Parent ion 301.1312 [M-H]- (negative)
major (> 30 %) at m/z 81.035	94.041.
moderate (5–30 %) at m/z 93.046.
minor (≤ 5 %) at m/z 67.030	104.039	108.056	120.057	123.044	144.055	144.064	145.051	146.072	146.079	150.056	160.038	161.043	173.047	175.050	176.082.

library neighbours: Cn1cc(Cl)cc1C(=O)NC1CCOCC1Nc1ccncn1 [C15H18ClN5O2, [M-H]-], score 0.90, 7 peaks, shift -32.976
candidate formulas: C15H18N4O3 (+1.9 ppm), C11H23FO8 (+2.6 ppm), C14H22O7 (+6.4 ppm), C12H24F2O4S (+7.1 ppm), C8H23N4O6P (+9.8 ppm); 32 CHNOPSFCl formulas within 10 ppm
formula: C15H18N4O3
fragments: 150.056 C8H8NO2-; 144.055 C8H6N3-; 120.057 C6H6N3-; 94.041 C4H4N3-; 93.046 C5H5N2-; 81.035 C5H5O-
groups: amide; furan; pyrimidine
smiles: Cc1cocc1C(=O)NC1CCOCC1Nc1ccncn1
instrument: Bruker timsTOF Pro 2
collision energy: 60 eV
ccs: 170.9
